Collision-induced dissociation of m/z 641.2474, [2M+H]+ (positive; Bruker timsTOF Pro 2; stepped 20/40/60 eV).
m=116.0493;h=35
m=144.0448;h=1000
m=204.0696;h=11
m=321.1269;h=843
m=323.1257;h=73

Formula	C16H20N2O3S
Precursor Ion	C32H41N4O6S2+
Groups	amide; sulfone; benzene ring; indole
Smiles	CN(C(=O)c1cccc2cc[nH]c12)C1CCCC1S(C)(=O)=O
